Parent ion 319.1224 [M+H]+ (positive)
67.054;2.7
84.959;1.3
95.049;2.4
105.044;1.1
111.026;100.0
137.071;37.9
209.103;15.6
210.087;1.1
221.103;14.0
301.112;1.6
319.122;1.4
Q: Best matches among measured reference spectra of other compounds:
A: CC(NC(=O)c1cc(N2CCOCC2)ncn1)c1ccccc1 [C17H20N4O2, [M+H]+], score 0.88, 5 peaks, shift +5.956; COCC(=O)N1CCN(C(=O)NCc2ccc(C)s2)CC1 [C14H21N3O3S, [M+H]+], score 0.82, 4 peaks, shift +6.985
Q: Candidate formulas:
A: C15H18N4O2S (+0.2 ppm), C12H25ClFO4P (-3.7 ppm), C14H22O6S (+4.4 ppm); 29 CHNOPSFCl formulas within 5 ppm
Q: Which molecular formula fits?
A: C15H18N4O2S
Q: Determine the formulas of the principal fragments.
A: 221.103 C10H13N4O2+, 209.103 C9H13N4O2+, 111.026 C6H7S+
Q: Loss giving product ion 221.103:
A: C5H6S
Q: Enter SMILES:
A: O=C(NCCc1cccs1)c1cc(N2CCOCC2)ncn1
Q: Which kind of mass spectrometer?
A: Orbitrap ID-X
Q: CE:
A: NCE 45
